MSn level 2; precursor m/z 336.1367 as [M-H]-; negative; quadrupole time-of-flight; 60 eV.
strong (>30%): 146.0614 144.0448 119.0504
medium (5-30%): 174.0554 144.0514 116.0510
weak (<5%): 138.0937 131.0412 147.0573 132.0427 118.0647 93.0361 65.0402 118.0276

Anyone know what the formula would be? C19H19N3O3
Which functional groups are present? amide, lactam, benzene ring, pyridine
Compound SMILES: n1cccc(C2CC2C(=O)NC(C)c2ccc3c(c2)NC(=O)CO3)c1
